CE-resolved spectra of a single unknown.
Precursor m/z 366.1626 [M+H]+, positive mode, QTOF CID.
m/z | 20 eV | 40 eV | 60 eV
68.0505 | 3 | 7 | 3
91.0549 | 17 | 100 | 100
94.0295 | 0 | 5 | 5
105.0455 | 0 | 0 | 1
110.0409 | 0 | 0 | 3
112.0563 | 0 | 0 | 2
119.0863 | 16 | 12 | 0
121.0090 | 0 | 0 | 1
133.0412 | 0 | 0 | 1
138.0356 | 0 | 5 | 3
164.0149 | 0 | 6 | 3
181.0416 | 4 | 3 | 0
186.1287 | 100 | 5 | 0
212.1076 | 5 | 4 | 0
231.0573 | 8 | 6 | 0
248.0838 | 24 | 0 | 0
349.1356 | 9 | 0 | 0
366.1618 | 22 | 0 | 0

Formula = C21H20FN3O2
Smiles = CC(Cc1ccccc1)n1cccc1C(=O)Nc1ccc(F)c(C(N)=O)c1
